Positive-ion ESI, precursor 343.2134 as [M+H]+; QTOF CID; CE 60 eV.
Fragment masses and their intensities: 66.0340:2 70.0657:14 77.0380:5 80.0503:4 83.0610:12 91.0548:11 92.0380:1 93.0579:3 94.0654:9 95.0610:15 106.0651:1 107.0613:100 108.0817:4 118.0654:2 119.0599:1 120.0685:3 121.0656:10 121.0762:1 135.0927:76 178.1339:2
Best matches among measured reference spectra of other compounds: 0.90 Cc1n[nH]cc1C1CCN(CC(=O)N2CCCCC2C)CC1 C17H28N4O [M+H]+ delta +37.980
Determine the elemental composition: C19H26N4O2
What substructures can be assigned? amide; methoxy; tertiary amine; benzene ring; piperidine; pyrazole
Resolved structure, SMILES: COc1cccc(CNC(=O)CN2CCC(c3cnn(C)c3)CC2)c1
